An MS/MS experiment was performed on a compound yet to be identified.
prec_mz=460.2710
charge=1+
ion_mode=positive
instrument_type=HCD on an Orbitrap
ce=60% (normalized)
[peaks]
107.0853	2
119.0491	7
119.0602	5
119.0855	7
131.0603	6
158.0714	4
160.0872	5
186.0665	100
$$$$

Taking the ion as [M+H]+, the neutral mass is 460.2710 - 1.0073 = 459.2637 Da.
Taking C27H33N5O2 from the 46 candidates at 5 ppm (+0.6 ppm error, RDBE 14).
Top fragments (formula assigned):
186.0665 C10H8N3O+, loss of C17H26N2O
160.0872 C9H10N3+, loss of C18H24N2O2
158.0714 C9H8N3+, loss of C18H26N2O2
131.0603 C8H7N2+, loss of C19H27N3O2
119.0602 C7H7N2+, loss of C20H27N3O2
119.0491 C8H7O+, loss of C19H27N5O
Fragment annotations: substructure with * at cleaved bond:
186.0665 *C(=O)c1cnn(-c2ccccc2)c1N
160.0872 *c1cnn(-c2ccccc2)c1N
158.0714 *c1cnn(-c2ccccc2)c1N
119.0491 *Cc1ccc(C(*)=O)cc1
Answer: C27H33N5O2, C1CCCC(CCCNC(=O)c2ccc(CNC(=O)c3cnn(-c4ccccc4)c3N)cc2)C1
Class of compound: Organoheterocyclic compounds > Azoles > Pyrazoles
